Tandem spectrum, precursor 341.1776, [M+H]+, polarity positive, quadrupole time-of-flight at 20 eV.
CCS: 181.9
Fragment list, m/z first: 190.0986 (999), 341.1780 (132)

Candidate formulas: C10H24N6O7 (-1.0 ppm), C19H21FN4O (+1.1 ppm), C12H18F2N10 (+5.7 ppm); 43 CHNOPSFCl formulas within 10 ppm
What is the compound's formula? C19H21FN4O
Which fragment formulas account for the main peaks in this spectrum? 190.0986 C10H12N3O+
Molecular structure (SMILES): O=C(NC1CCN(c2ccccn2)C1)N1CCc2ccc(F)cc2C1
